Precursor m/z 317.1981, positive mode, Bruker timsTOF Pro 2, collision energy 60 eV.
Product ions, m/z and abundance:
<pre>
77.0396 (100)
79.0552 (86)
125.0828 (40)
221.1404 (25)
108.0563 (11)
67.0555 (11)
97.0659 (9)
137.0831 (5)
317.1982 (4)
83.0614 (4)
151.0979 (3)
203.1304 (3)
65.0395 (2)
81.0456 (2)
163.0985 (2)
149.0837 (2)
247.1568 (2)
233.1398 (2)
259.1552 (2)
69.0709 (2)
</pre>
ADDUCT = [M+H]+
FORMULA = C17H24N4O2
SMILES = C1(Nc2nc(NC3CC4CCC3O4)ncc2C)CC2CCC1O2
